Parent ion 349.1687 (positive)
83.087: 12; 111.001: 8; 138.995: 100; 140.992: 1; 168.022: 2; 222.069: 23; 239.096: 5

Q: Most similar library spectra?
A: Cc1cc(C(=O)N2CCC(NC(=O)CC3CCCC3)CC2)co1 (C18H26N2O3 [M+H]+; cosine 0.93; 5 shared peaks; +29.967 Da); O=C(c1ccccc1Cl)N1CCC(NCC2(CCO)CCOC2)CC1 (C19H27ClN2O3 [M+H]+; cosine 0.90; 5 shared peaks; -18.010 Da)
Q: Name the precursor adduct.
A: [M+H]+
Q: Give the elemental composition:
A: C19H25ClN2O2
Q: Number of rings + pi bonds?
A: 8
Q: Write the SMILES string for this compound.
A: c1(Cl)ccccc1C(=O)N1CCC(NC(=O)C2CCCCC2)CC1
Q: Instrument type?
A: Bruker timsTOF Pro 2
Q: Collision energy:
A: 40 eV
Q: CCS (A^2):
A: 185.7
